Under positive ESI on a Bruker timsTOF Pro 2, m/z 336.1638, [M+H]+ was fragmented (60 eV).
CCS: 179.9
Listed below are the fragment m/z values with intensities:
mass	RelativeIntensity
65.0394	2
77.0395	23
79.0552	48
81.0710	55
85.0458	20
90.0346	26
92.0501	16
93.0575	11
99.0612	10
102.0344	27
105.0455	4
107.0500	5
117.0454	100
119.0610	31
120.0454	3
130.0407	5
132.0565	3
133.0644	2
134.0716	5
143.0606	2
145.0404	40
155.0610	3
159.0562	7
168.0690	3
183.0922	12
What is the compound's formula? C16H19F2N5O. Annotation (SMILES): CCn1nnnc1-c1cccc(NC(=O)CC2CCCC2(F)F)c1.
